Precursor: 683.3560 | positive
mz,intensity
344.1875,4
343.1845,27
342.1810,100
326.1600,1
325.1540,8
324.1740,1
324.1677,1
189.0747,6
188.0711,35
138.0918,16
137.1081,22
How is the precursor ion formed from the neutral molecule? [2M+H]+. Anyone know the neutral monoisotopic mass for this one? 341.1739. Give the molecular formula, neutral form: C19H23N3O3. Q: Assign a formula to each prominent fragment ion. 342.1810 C19H24N3O3+; 325.1540 C19H21N2O3+; 188.0711 C11H10NO2+; 138.0918 C8H12NO+; 137.1081 C8H13N2+. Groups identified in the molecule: amide; lactam; benzene ring. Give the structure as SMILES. c1cc2c(cc1C(=O)NC1CCC(=O)NC1C1CC1)NC(=O)C2(C)C. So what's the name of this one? N-[(2S,3R)-2-cyclopropyl-6-oxopiperidin-3-yl]-3,3-dimethyl-2-oxo-2,3-dihydro-1H-indole-6-carboxamide. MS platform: Bruker timsTOF Pro 2. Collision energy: 40 eV. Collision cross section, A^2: 270.0.
